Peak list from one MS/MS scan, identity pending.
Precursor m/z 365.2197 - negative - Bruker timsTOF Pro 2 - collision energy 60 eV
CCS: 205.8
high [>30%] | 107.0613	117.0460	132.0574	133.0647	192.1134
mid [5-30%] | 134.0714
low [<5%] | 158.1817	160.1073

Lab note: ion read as [M+HCOO]-, so M = 365.2197 - 44.9982 = 320.2215 Da.
Taking C17H28N4O2 from the 13 candidates at 10 ppm (+0.8 ppm error, RDBE 6).
How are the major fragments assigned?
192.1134 C10H14N3O-, loss of C8H15NO3
134.0714 C7H8N3-, loss of C11H21NO4
132.0574 C7H6N3-, loss of C11H23NO4
117.0460 C7H5N2-, loss of C11H24N2O4
107.0613 C6H7N2-, loss of C12H22N2O4
Everything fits CC(C)(C)CNC(=O)CN1CCc2nc[nH]c2C12CCOCC2, a C17H28N4O2 molecule.
